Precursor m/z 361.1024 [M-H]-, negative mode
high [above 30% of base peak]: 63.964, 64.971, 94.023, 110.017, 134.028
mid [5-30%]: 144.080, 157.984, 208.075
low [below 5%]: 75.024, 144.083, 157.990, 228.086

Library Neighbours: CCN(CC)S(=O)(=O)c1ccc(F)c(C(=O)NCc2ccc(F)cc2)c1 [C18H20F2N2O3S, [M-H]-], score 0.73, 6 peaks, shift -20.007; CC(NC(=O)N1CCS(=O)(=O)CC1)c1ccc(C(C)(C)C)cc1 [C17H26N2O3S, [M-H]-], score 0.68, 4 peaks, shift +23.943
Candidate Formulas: C18H19FN2O3S (-1.0 ppm), C13H22F4N2OS2 (-3.6 ppm), C13H22N4O4S2 (+3.9 ppm); 121 CHNOPSFCl formulas within 10 ppm
Formula: C18H19FN2O3S
Precursor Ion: C18H18FN2O3S-
Fragments: 157.984 C6H3FO2S-, 134.028 C4H8NO2S-, 94.023 C6H3F-, 64.971 HO2S-, 63.964 O2S-
Groups: amide; sulfonamide; benzene ring; pyrrolidine; aryl fluoride
Smiles: O=C(NCc1ccccc1)c1ccc(F)c(S(=O)(=O)N2CCCC2)c1
Instrument: Bruker timsTOF Pro 2
Collision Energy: 60 eV
Ccs: 184.2
